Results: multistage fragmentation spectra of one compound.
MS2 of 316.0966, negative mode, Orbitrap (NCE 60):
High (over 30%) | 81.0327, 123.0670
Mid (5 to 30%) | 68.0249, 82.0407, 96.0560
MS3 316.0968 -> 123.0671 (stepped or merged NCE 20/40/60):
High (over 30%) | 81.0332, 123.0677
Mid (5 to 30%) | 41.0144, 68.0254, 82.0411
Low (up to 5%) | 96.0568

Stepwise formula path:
C15H15ClN5O- -(C10H8ClNO)-> C5H7N4-
{"adduct": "[M-H]-", "formula": "C15H16ClN5O", "smiles": "O=C(NC1CCc2c(Cl)cccc21)N1CCn2cnnc2C1"}
